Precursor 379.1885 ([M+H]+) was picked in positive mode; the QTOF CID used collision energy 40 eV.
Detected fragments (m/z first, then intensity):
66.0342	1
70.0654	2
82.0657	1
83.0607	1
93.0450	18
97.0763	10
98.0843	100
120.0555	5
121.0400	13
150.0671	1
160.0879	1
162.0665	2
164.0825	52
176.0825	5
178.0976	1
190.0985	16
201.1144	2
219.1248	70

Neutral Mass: 378.1804
Precursor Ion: C20H23N6O2+
Fragments: 219.1248 C11H15N4O+; 164.0825 C8H10N3O+; 98.0843 C5H10N2+
Formula: C20H22N6O2
Rdbe: 13
Groups: amide, tertiary amine, benzene ring, piperazine
Smiles: Cc1ccc(-c2noc(CN3CCN(C(=O)c4cnc(C)cn4)CC3)n2)cc1
